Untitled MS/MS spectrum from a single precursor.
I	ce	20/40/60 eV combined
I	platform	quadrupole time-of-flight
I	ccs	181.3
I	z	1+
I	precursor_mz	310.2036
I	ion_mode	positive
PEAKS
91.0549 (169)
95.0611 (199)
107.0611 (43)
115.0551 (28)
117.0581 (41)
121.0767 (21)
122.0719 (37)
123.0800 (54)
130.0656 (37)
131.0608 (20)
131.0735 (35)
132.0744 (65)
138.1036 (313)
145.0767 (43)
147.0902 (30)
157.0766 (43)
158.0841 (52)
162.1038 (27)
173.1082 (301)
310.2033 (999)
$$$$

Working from [M+H]+: M = 310.2036 - 1.0073 = 309.1963 Da.
10 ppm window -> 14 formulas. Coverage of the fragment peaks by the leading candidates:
C15H24FN5O -0.5 ppm, 91%
C18H23N5 +3.2 ppm, 94%
C15H27N5S -7.7 ppm, 91%
Fragment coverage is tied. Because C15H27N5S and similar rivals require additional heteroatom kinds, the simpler C18H23N5 is chosen (+3.2 ppm; RDBE 10).
Diagnostic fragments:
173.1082 C11H13N2+, loss of C7H11N3
158.0841 C10H10N2+, loss of C8H14N3
157.0766 C10H9N2+, loss of C8H15N3
145.0767 C9H9N2+, loss of C9H15N3
138.1036 C7H12N3+, loss of C11H12N2
123.0800 C6H9N3+, loss of C12H15N2
117.0581 C8H7N+, loss of C10H17N4
107.0611 C6H7N2+, loss of C12H17N3
91.0549 C7H7+, loss of C11H17N5
Proposed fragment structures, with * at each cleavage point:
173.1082 *C1C=C(c2ccnn2C)CC(*)CC1
138.1036 *N(*)c1ccnc(C(C)C)n1
Record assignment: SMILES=CC(C)c1nccc(N2C3C=C(c4ccnn4C)CC2CC3)n1; formula=C18H23N5
